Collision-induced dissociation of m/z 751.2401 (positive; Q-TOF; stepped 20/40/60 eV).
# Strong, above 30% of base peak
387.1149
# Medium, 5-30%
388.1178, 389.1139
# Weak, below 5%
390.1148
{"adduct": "[2M+Na]+", "neutral_mass": "364.1257", "formula": "C18H21FN2O3S", "fragments": "387.1149 C18H21FN2NaO3S+"}
